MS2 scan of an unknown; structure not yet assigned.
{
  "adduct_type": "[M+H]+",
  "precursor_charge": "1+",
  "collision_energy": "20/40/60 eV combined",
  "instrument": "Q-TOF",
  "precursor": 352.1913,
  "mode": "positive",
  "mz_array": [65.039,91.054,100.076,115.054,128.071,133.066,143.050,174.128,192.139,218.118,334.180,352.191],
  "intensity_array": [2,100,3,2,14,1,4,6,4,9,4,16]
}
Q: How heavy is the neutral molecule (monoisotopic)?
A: 351.1834
Q: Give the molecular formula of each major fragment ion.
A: 334.180 C22H24NO2+; 218.118 C13H16NO2+; 192.139 C12H18NO+; 174.128 C12H16N+; 143.050 C10H7O+; 128.071 C6H10NO2+; 91.054 C7H7+
Q: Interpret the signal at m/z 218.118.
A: C13H16NO2+
Q: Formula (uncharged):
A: C22H25NO3
Q: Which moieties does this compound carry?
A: amide; alcohol; benzene ring; pyrrolidine
Q: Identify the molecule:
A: 2-{3-[(benzyloxy)methyl]pyrrolidine-1-carbonyl}-2,3-dihydro-1H-inden-2-ol
Q: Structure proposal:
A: O=C(N1CCC(COCc2ccccc2)C1)C1(O)Cc2ccccc2C1
